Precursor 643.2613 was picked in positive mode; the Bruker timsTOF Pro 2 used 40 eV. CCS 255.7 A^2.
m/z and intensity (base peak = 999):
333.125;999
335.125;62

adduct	[2M+Na]+
formula	C15H22N2O3S
